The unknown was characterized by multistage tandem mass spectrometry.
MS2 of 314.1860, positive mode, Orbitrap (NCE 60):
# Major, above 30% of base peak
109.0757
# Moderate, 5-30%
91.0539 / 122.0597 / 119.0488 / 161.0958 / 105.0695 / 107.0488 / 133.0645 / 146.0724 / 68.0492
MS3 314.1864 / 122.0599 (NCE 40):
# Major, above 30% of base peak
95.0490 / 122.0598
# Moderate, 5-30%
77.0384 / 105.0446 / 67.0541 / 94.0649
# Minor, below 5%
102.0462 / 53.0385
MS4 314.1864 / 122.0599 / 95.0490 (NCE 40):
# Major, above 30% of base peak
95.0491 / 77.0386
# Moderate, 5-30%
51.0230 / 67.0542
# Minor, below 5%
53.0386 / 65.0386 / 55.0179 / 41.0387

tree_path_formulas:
C18H24N3O2+, minus C11H16N2O gives C7H8NO+, minus CHN gives C6H7O+
ADDUCT: [M+H]+
FORMULA: C18H23N3O2
SMILES: Cc1n[nH]c(C)c1CC(=O)NC1CC(C)(C)Oc2ccccc21
